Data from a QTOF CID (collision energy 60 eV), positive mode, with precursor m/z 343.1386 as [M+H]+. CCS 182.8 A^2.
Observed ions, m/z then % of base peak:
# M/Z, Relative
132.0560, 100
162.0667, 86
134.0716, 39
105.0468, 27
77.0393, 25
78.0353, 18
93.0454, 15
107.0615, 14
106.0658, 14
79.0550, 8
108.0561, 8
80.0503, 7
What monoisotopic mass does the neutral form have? 342.1304
Precursor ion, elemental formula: C15H18F3N4O2+
What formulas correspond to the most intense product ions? 162.0667 C8H8N3O+; 134.0716 C7H8N3+; 132.0560 C7H6N3+
m/z 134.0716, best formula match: C7H8N3+
Seeing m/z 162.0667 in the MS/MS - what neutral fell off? C7H10F3NO
Anyone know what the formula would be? C15H17F3N4O2
RDBE: 8
Please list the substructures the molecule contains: amide; pyridine; morpholine; pyrazole; trifluoromethyl
Structure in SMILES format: Cc1[nH]nc2ncc(C(=O)N3CC(C(F)(F)F)OC(C)(C)C3)cc12
